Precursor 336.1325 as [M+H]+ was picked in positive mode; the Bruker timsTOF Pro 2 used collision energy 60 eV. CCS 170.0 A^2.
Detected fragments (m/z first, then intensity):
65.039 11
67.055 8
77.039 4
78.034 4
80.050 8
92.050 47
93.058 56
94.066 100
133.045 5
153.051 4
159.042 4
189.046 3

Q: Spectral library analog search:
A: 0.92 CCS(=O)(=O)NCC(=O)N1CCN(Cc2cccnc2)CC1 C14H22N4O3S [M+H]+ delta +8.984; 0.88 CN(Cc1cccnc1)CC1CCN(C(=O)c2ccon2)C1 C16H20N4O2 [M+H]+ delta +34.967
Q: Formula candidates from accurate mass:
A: C17H16F3N3O (+2.0 ppm), C8H23Cl2N7O3 (+3.8 ppm), C9H20F3N5O3S (+4.0 ppm), C8H20ClF2N7O3 (-9.5 ppm); 57 CHNOPSFCl formulas within 10 ppm
Q: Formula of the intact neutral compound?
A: C17H16F3N3O
Q: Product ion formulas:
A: 94.066 C6H8N+; 93.058 C6H7N+; 92.050 C6H6N+; 80.050 C5H6N+; 78.034 C5H4N+
Q: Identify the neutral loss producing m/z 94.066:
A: C11H9F3N2O
Q: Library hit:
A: 4-[(pyridin-3-yl)methyl]-3-[2-(trifluoromethyl)phenyl]piperazin-2-one
Q: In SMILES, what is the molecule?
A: O=C1NCCN(Cc2cccnc2)C1c1ccccc1C(F)(F)F
